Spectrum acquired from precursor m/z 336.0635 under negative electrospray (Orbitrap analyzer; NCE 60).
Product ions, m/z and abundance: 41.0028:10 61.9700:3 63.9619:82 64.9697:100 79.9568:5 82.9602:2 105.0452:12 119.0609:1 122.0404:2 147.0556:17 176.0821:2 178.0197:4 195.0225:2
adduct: [M-H]-
formula: C12H14F3N3O3S
smiles: Cn1nccc1-c1ccc(CNS(=O)(=O)CCC(F)(F)F)o1
